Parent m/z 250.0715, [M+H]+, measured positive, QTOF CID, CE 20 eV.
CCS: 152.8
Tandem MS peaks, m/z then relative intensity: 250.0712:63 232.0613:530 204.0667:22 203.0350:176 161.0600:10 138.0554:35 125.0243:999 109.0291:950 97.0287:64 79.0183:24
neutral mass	249.0637
neutral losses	H2O (water) to 232.0613
formula	C12H11NO5
smiles	Cc1occc1C(=O)NCc1ccc(C(=O)O)o1
